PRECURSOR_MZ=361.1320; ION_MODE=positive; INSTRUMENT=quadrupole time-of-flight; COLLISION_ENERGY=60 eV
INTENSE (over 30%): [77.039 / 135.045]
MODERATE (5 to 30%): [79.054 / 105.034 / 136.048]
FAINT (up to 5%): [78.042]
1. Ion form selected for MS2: [M+H]+
2. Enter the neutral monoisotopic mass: 360.1241
3. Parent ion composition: C19H22ClN2O3+
4. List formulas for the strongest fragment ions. 135.045 C8H7O2+; 105.034 C7H5O+; 79.054 C6H7+; 77.039 C6H5+
5. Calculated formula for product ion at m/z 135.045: C8H7O2+
6. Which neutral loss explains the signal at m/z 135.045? C11H15ClN2O
7. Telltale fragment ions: 135.045 = methylenedioxybenzyl or methoxybenzoyl; 77.039 = phenyl
8. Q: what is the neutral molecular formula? C19H21ClN2O3
9. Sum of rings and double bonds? 10
10. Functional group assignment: amide, tertiary amine, benzene ring, aryl chloride
11. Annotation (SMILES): CCN(CC(=O)NCc1ccc(Cl)cc1)Cc1ccc2c(c1)OCO2
